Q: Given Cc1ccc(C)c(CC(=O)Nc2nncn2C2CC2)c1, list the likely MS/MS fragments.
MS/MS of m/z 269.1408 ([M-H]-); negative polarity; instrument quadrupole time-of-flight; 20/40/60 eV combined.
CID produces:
medium:
83.0366 [C2H3N4-]	123.0674 [C5H7N4-]	145.0657 [C10H9O-]	187.0877
large:
119.0861 [C9H11-]	269.1408 [C15H17N4O-]
CCS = 166.9
